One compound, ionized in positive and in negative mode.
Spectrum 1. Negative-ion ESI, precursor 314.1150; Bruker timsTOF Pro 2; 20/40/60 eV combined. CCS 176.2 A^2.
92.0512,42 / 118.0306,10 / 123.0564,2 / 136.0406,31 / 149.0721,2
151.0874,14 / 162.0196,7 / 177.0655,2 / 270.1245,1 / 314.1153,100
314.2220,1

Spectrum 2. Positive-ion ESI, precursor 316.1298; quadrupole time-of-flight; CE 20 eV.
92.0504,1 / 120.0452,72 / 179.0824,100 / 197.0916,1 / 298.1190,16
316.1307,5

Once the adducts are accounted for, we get 315.1223 from 314.1150 as [M-H]-, 315.1225 from 316.1298 as [M+H]+.
Question: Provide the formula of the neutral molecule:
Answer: C16H17N3O4
Question: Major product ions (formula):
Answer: from the [M-H]- precursor, 162.0196 C8H4NO3-, 151.0874 C8H11N2O-, 136.0406 C7H6NO2-, 118.0306 C7H4NO-, 92.0512 C6H6N-
Question: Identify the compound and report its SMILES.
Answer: CCc1n[nH]c(=O)c(C(=O)Nc2ccc(C(=O)O)cc2)c1CC
Question: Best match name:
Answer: 4-(5,6-diethyl-3-oxo-2,3-dihydropyridazine-4-amido)benzoic acid
